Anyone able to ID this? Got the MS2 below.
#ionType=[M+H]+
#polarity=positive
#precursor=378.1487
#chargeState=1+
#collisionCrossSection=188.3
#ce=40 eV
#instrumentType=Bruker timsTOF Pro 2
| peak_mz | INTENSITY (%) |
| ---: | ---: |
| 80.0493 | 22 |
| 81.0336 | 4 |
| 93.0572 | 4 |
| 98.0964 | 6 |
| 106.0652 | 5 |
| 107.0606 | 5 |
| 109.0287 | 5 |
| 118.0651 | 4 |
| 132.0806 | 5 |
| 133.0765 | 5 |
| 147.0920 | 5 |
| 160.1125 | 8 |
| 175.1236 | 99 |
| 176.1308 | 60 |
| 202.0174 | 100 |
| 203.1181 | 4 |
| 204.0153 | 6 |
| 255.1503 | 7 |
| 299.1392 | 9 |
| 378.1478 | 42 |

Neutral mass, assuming [M+H]+: 378.1487 - 1.0073 = 377.1414 Da.
Exam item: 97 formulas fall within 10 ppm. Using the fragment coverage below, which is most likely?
C11H23N9O2S2 -0.5 ppm, 100%
C16H17F2N7O2 +0.6 ppm, 100%
C18H23N3O4S +1.3 ppm, 100%
Both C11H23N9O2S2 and C18H23N3O4S rationalize the MS/MS pattern to the same extent, and the correct formula is C18H23N3O4S (+1.3 ppm, RDBE 9).
Major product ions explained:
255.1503 C16H19N2O+, loss of C2H5NO3S
202.0174 C7H8NO4S+, loss of C11H16N2
176.1308 C11H16N2+, loss of C7H8NO4S
175.1236 C11H15N2+, loss of C7H9NO4S
160.1125 C11H14N+, loss of C7H10N2O4S
132.0806 C9H10N+, loss of C9H14N2O4S
106.0652 C7H8N+, loss of C11H16N2O4S
98.0964 C6H12N+, loss of C12H12N2O4S
80.0493 C5H6N+, loss of C13H18N2O4S
Result: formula C18H23N3O4S, SMILES CNS(=O)(=O)c1cc(C(=O)N2CCCCCC2c2ccncc2)c(C)o1
